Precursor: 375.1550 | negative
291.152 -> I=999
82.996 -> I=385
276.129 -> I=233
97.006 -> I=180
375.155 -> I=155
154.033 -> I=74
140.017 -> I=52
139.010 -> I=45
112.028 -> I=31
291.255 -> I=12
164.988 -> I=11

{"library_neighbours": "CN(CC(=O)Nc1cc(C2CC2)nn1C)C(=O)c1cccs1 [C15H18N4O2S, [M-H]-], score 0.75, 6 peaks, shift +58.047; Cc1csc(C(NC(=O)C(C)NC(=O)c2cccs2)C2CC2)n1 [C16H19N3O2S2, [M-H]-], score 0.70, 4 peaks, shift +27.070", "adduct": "[M-H]-", "formula": "C20H25FN2O2S", "fragments": "291.152 C16H20FN2O2-, 276.129 C15H17FN2O2-, 82.996 C4H3S-", "smiles": "CN(CC(=O)NC(CC(C)(C)C)c1ccc(F)cc1)C(=O)c1cccs1", "instrument": "Bruker timsTOF Pro 2", "collision_energy": "stepped 20/40/60 eV", "ccs": "191.3"}
